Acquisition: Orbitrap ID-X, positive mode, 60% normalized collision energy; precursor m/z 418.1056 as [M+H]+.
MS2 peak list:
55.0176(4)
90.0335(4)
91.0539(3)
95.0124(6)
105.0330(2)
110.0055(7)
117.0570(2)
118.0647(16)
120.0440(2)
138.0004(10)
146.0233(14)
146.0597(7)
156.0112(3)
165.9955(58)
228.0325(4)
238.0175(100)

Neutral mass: 417.0995
Looking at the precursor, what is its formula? C19H20N3O6S+
Give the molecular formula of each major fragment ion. 165.9955 C7H4NO2S+; 138.0004 C6H4NOS+; 118.0647 C8H8N+
Ion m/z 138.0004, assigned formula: C6H4NOS+
Single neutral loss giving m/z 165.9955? C12H16N2O4
Diagnostic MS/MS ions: 105.0330 = benzoyl
Top-ranked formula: C19H19N3O6S
RDBE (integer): 12
Groups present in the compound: amide, lactam, sulfonamide, benzene ring, piperazine, furan
What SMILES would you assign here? O=C(c1cccc(N2C(=O)CCS2(=O)=O)c1)N1CCN(C(=O)c2ccco2)CC1
